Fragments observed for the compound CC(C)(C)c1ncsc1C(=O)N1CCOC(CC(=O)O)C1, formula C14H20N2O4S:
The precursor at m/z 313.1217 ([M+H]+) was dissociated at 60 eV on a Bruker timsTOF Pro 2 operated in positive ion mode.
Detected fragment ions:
70.029 139
79.055 123
83.990 242
85.010 100
85.028 237
86.005 103
86.060 109
88.039 561
97.011 294
98.006 91
98.060 332
99.014 270
111.985 654
112.022 999
113.042 163
126.038 415
127.044 243
140.054 230
142.070 298
152.017 145
